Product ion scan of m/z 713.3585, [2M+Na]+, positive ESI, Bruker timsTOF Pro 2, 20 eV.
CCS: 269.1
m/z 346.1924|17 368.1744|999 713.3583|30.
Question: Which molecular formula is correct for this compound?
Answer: C22H23N3O
